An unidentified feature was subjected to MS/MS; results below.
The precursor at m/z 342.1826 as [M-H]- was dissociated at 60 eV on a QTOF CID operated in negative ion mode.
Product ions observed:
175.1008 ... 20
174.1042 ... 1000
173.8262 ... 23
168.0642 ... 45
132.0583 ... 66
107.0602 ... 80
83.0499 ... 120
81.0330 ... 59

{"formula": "C19H25N3O3", "smiles": "O=C(O)C1CN(c2cc(C3CC3)nc(C3CC3)n2)CC1C1CCOC1"}
